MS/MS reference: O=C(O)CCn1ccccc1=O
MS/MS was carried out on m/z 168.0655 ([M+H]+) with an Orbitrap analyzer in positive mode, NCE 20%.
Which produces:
55.018 12 C3H3O+
73.028 10 C3H5O2+
96.044 100 C5H6NO+
138.018 3
150.055 33 C8H8NO2+
168.066 9 C8H10NO3+
